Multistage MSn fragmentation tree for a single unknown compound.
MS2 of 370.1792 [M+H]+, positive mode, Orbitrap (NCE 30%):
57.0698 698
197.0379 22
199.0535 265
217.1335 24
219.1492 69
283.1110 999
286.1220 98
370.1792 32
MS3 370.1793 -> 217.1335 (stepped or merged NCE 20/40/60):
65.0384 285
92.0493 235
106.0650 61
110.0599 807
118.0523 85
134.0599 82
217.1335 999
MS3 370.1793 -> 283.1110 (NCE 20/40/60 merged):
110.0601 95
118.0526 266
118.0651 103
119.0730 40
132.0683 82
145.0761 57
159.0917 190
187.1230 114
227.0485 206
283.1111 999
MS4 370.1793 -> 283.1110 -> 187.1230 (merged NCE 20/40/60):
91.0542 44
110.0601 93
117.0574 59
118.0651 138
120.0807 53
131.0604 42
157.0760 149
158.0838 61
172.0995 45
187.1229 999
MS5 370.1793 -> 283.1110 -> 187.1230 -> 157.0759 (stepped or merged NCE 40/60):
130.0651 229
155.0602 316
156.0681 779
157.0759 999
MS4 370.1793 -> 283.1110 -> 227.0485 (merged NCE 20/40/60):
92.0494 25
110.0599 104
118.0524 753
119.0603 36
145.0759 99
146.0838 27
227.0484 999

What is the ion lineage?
C17H28N3O4S+ -(C4H11NO3S)-> C13H17N2O+
C17H28N3O4S+ -(C4H9NO)-> C13H19N2O3S+ -(CH4O3S)-> C12H15N2+ -(C2H6)-> C10H9N2+
C17H28N3O4S+ -(C4H9NO)-> C13H19N2O3S+ -(C4H8)-> C9H11N2O3S+
Top-ranked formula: C17H27N3O4S
Annotation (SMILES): CC(C)(C)C(=O)N(CCS(=O)(=O)N1CCOCC1)Cc1ccccn1
